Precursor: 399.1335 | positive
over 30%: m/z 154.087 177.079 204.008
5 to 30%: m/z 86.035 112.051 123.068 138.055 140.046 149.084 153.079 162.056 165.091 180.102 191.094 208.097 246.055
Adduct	[M+H]+
Formula	C16H22N4O6S
Fragments	180.102 C10H14NO2+, 162.056 C9H8NO2+, 154.087 C8H12NO2+, 138.055 C7H8NO2+, 86.035 C2H4N3O+
Name	N-(3,4-dimethoxyphenyl)-2-[(5-hydroxy-4-propyl-4H-1,2,4-triazol-3-yl)sulfonyl]propanamide
Smiles	CCCn1c(O)nnc1S(=O)(=O)C(C)C(=O)Nc1ccc(OC)c(OC)c1
Instrument	Bruker timsTOF Pro 2
Collision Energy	40 eV
Ccs	193.6
